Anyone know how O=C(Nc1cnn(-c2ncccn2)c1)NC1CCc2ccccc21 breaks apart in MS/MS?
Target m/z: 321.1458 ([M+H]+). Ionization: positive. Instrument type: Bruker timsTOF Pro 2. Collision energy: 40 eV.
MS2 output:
mz 91.0546 abund 5
mz 106.0402 abund 5
mz 115.0546 abund 13
mz 117.0703 abund 87
mz 132.0560 abund 7
mz 133.0521 abund 6
mz 161.0463 abund 9
mz 188.0573 abund 100
CCS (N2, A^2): 180.0
